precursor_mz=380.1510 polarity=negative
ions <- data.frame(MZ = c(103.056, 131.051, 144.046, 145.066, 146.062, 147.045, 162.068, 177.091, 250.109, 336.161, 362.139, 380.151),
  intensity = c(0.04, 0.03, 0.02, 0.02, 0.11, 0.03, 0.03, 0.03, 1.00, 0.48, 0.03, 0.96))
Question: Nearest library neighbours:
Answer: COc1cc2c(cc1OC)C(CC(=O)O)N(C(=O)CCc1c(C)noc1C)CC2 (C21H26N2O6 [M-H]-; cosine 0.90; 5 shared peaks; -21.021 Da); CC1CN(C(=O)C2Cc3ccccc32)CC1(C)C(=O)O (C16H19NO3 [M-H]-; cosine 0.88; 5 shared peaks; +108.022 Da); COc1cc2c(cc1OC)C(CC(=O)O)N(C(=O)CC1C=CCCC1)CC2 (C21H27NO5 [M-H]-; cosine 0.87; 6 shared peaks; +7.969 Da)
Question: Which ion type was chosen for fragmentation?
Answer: [M-H]-
Question: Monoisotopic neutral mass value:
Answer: 381.1576
Question: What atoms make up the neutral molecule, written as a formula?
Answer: C22H23NO5
Question: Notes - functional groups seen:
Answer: carboxylic acid, amide, methoxy, benzene ring
Question: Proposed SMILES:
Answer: COc1cc2c(cc1OC)C(CC(=O)O)N(C(=O)C1Cc3ccccc31)CC2
Question: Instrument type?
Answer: Bruker timsTOF Pro 2
Question: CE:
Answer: 20 eV
Question: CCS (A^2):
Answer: 198.4
